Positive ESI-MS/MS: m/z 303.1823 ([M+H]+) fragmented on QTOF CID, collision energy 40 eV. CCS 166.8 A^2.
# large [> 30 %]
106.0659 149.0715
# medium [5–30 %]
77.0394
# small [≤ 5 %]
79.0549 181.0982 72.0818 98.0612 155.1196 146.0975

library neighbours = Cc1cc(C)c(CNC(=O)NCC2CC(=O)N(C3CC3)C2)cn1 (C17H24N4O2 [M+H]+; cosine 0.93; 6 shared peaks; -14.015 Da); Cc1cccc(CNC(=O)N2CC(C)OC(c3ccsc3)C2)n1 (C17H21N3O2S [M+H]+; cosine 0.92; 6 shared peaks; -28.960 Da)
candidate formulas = C13H23FN4O3 (-1.3 ppm), C16H22N4O2 (+2.5 ppm), C13H26ClF3N2 (+4.5 ppm), C11H23ClN8 (+5.3 ppm), C11H22F4N4O (+6.8 ppm); 16 CHNOPSFCl formulas within 10 ppm
formula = C16H22N4O2
smiles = Cc1ccncc1CNC(=O)NCC1CC(=O)N(C2CC2)C1
